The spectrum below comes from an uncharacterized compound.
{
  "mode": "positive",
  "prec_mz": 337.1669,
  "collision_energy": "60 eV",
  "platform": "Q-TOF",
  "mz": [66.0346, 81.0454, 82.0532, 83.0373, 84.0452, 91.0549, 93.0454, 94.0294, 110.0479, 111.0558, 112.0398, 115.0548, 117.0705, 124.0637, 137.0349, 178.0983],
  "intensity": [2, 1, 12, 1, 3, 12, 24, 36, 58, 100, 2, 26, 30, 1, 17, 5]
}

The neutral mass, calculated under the [M+H]+ assumption, is 337.1669 - 1.0073 = 336.1596 Da.
Within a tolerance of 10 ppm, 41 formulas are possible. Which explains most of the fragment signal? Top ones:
C16H21FN4O3 -0.4 ppm, 99%
C17H25N2O3P -2.0 ppm, 99%
C19H20N4O2 +3.0 ppm, 99%
C16H24N4O2S -7.1 ppm, 99%
Tie-break: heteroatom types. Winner C19H20N4O2 (+3.0 ppm, RDBE 12); runner-up C16H21FN4O3 needs more element kinds.
With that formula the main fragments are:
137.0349 C6H5N2O2+, loss of C13H16N2
117.0705 C9H9+, loss of C10H12N4O2
115.0548 C9H7+, loss of C10H14N4O2
111.0558 C5H7N2O+, loss of C14H14N2O
110.0479 C5H6N2O+, loss of C14H15N2O
94.0294 C5H4NO+, loss of C14H17N3O
93.0454 C5H5N2+, loss of C14H16N2O2
91.0549 C7H7+, loss of C12H14N4O2; benzyl/tropylium
82.0532 C4H6N2+, loss of C15H15N2O2
Cleavage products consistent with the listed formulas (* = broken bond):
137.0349 *Oc1cccnc1NC(*)=O
117.0705 *C1Cc2ccccc2C1
115.0548 *C1Cc2ccccc2C1
111.0558 *Nc1ncccc1O*
Formula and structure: C19H20N4O2; c1(NC(=O)NC2Cc3ccccc3C2)ncccc1OCCCC#N
